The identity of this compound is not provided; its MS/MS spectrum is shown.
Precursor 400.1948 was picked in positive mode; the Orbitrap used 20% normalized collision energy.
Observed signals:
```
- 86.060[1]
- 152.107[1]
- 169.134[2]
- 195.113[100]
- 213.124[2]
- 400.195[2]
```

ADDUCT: [M+H]+
FORMULA: C18H24F3N5O2
GROUPS: lactam; urea; piperidine; pyrazole; trifluoromethyl
SMILES: O=C(Nc1cn(CC(F)(F)F)nc1C1CC1)N1CCC(N2CCCC2=O)CC1
